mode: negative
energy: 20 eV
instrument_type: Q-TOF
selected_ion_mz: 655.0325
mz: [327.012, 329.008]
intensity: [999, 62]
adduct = [2M-H]-
formula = C12H12N2O5S2
